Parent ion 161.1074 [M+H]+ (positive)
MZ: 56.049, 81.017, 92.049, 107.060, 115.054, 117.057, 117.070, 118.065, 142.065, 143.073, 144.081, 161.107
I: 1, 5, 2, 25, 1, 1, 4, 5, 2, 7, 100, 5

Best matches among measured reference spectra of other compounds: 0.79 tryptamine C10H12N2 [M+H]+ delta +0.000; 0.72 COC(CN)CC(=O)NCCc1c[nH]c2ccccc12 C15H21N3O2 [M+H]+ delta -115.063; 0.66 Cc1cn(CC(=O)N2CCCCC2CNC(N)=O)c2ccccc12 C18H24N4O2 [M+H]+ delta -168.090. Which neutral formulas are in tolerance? C10H12N2 (+0.5 ppm). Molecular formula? C10H12N2. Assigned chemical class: Amines. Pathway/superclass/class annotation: Alkaloids / Nicotinic acid alkaloids / Pyridine alkaloids. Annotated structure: C1=CCC(c2cccnc2)NC1. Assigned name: Anatabine. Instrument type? Orbitrap ID-X. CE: NCE 30%.
